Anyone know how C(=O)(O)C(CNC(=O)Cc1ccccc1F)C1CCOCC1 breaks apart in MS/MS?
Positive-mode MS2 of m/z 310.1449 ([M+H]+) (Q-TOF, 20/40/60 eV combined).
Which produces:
95.0498 : 1000 | 139.0760 : 839 | 292.1353 : 544 C16H19FNO3+ | 109.0453 : 505 C7H6F+ | 154.0671 : 143 C8H9FNO+ | 156.1027 : 110 C8H14NO2+ | 97.0653 : 90 C6H9O+ | 95.0862 : 88 C7H11+
Ion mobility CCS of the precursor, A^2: 167.5
